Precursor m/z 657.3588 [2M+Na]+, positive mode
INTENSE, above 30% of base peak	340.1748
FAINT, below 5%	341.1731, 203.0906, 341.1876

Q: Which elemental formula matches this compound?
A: C16H23N5O2
Q: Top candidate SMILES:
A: CC(NC(=O)Nc1ccn(CCN(C)C)n1)c1cccc(O)c1
Q: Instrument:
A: Bruker timsTOF Pro 2
Q: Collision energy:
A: 20 eV
Q: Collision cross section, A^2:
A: 240.2
